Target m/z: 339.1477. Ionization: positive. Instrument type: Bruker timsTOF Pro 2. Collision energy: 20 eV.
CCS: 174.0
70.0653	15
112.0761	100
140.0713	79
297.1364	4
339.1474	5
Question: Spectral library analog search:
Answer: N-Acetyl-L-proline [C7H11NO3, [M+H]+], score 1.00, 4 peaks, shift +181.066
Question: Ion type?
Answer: [M+H]+
Question: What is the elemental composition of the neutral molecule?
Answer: C17H23ClN2O3
Question: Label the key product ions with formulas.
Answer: 140.0713 C7H10NO2+; 112.0761 C6H10NO+; 70.0653 C4H8N+
Question: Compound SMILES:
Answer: CCOc1ccc(Cl)cc1CCNC(=O)C1CCCN1C(C)=O
